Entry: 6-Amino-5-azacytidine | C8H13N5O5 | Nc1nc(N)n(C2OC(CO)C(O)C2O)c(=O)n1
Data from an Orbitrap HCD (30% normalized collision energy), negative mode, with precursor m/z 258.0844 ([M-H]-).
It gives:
HIGH:
126.0416 [C3H4N5O-]
MID:
83.0358 [C2H3N4-]
